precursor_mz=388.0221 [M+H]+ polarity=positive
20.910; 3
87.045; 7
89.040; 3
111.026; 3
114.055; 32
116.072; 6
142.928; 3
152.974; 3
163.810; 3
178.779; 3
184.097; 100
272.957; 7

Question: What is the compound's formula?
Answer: C15H18BrNO4S
Question: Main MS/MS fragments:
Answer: 272.957 C10H10BrO2S+, 184.097 C9H14NO3+, 116.072 C5H10NO2+, 114.055 C5H8NO2+, 87.045 C4H7O2+
Question: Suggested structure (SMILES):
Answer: O=C(O)C1CCCN1C(=O)CCCS(=O)c1ccc(Br)cc1
Question: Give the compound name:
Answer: 1-[4-(4-bromobenzenesulfinyl)butanoyl]pyrrolidine-2-carboxylic acid
Question: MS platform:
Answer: Bruker timsTOF Pro 2
Question: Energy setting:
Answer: 40 eV
Question: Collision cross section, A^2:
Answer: 252.2
